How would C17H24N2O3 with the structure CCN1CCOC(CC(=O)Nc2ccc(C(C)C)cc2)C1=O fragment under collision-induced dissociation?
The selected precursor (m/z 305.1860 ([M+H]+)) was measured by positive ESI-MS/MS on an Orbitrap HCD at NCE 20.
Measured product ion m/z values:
Major: 100.0752; 128.0701; 305.1858. Moderate: 287.1748.
